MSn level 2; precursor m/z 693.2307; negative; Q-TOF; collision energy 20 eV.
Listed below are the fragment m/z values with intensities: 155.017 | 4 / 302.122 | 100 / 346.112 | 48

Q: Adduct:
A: [2M-H]-
Q: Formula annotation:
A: C18H21NO4S
Q: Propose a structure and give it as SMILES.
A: CC(C)c1ccc(N(C)S(=O)(=O)c2cccc(CC(=O)O)c2)cc1
Q: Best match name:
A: 2-(3-{methyl[4-(propan-2-yl)phenyl]sulfamoyl}phenyl)acetic acid
